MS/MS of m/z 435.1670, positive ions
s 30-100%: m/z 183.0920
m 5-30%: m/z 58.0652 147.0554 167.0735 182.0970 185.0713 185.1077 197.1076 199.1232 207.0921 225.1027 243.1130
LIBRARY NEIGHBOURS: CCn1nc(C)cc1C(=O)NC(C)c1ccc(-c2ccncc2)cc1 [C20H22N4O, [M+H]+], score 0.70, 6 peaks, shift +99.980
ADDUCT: [M+H]+
FORMULA: C23H22N4O5
PRECURSOR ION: C23H23N4O5+
FRAGMENTS: 243.1130 C14H15N2O2+; 197.1076 C13H13N2+; 185.0713 C11H9N2O+; 183.0920 C12H11N2+; 182.0970 C13H12N+
SMILES: c1nc2ccccc2c(=O)n1C(CC1(O)c2ccccc2N2C(=O)C(C)(C)NC21)C(=O)O
NAME: Tryptoquivaline Q
INSTRUMENT: Orbitrap ID-X
COLLISION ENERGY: NCE 60%
